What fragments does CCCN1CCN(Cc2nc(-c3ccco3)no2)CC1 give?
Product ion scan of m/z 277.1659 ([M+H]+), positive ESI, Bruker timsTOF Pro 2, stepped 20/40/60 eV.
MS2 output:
# Product m/z	I(rel)
70.065	0.16
97.076	0.03
98.084	0.08
98.097	0.29
112.100	0.02
141.139	1.00
277.166	0.11
Ion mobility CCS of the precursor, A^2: 159.8
